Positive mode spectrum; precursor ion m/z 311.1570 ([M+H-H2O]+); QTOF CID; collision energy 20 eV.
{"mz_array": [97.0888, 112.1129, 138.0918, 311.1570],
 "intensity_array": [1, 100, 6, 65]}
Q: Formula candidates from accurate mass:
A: C16H22F2N2O3 (+1.3 ppm), C10H25ClN6O4 (-7.0 ppm), C15H30Cl2O3 (+9.4 ppm); 43 CHNOPSFCl formulas within 10 ppm
Q: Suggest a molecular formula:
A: C16H22F2N2O3
Q: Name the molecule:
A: N-[2-(2,4-difluorophenoxy)ethyl]-2-(2-hydroxypropan-2-yl)pyrrolidine-1-carboxamide
Q: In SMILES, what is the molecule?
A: CC(C)(O)C1CCCN1C(=O)NCCOc1ccc(F)cc1F
